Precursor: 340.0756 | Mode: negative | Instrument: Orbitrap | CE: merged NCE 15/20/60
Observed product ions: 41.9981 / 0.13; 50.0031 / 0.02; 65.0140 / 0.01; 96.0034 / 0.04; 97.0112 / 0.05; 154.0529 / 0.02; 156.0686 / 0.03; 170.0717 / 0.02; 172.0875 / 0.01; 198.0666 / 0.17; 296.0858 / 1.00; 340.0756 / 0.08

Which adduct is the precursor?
[M-H]-
What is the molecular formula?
C17H15N3O3S
Resolved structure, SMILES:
O=C(Cc1cccs1)NCc1cccc(-n2ccc(C(=O)O)n2)c1
